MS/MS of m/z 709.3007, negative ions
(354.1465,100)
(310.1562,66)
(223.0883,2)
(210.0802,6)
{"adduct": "[2M-H]-", "formula": "C19H21N3O4", "smiles": "O=C(NC(CN1CCOCC1)c1ccccc1)c1ccc(C(=O)O)nc1", "instrument": "Bruker timsTOF Pro 2", "collision_energy": "stepped 20/40/60 eV", "ccs": "272.2"}
